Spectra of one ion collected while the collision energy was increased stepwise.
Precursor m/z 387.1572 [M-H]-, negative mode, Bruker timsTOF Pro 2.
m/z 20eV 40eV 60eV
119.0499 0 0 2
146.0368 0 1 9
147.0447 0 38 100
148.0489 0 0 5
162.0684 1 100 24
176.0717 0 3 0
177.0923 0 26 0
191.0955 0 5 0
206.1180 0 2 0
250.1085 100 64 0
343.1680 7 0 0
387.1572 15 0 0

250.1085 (C13H16NO4-) is most intense at low collision energy but is overtaken by 147.0447 (C9H7O2-) at high collision energy.
- Identify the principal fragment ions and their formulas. 250.1085 C13H16NO4-, 177.0923 C11H13O2-, 162.0684 C10H10O2-, 147.0447 C9H7O2-
- Deduce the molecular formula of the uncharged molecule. C20H24N2O6
- Output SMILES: COc1cc2c(cc1OC)C(CC(=O)O)N(C(=O)Cc1c(C)noc1C)CC2
